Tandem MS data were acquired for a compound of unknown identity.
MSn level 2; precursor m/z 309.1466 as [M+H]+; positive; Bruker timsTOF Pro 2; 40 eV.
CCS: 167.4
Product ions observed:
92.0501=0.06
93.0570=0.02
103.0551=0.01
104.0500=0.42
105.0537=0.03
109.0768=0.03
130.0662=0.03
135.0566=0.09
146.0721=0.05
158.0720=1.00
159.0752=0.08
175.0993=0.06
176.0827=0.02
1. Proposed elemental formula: C16H16N6O
2. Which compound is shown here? 3-[(3-phenyl-1H-1,2,4-triazol-5-yl)methyl]-1-[(pyridin-3-yl)methyl]urea
3. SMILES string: O=C(NCc1cccnc1)NCc1nc(-c2ccccc2)n[nH]1
